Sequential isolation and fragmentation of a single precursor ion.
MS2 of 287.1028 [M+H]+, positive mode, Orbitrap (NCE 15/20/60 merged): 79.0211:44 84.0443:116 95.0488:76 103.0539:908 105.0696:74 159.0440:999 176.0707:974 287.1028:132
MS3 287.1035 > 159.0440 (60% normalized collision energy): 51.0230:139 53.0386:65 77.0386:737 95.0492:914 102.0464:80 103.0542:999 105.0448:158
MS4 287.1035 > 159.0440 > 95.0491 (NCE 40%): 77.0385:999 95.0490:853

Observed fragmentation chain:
C15H15N2O4+ -(C5H8N2O2)-> C10H7O2+
Which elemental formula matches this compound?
C15H14N2O4
SMILES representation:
c12cc(C)ccc1oc(C(=O)NC1CCC(=O)NC1=O)c2
